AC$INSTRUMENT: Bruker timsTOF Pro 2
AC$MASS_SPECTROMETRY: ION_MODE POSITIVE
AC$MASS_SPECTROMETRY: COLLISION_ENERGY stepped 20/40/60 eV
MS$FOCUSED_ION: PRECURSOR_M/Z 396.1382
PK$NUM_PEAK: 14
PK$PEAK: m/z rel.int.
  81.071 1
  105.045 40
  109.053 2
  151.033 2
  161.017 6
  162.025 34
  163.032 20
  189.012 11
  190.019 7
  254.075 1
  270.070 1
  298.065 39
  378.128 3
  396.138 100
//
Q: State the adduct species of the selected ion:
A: [M+H]+
Q: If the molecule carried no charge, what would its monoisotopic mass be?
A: 395.1304
Q: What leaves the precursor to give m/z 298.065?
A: C6H10O
Q: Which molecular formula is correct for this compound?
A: C21H21N3O3S
Q: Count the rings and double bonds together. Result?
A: 13
Q: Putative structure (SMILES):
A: O=C(Nc1ccc(OC2CCCCC2O)cc1)c1cnc(-c2ccncc2)s1
